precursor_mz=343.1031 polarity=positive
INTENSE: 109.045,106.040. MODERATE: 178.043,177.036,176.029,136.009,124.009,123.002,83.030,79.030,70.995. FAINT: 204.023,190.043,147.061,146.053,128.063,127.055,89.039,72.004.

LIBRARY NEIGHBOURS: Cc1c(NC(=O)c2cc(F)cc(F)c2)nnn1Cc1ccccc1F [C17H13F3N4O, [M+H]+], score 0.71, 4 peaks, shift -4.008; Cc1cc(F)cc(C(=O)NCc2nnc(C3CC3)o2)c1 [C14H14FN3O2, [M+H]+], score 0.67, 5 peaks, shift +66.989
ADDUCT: [M+H]+
FORMULA: C17H15FN4OS
FRAGMENTS: 178.043 C8H8N3S+, 136.009 C6H4N2S+, 124.009 C5H4N2S+, 109.045 C7H6F+, 79.030 C4H3N2+
SMILES: Cc1nc(-c2ncccn2)sc1C(=O)N(C)Cc1ccccc1F
INSTRUMENT: Bruker timsTOF Pro 2
COLLISION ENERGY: 60 eV
CCS: 175.5
